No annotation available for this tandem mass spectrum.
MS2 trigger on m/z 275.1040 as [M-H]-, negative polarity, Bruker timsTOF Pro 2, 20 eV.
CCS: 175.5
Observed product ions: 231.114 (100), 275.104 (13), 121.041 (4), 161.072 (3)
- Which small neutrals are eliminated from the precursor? CO2 (carbon dioxide) to 231.114
- Which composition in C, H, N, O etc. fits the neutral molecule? C14H16N2O4
- Name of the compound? 6-({5-oxaspiro[3.4]octan-7-yl}carbamoyl)pyridine-3-carboxylic acid
- Top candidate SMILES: O=C(O)c1ccc(C(=O)NC2COC3(CCC3)C2)nc1
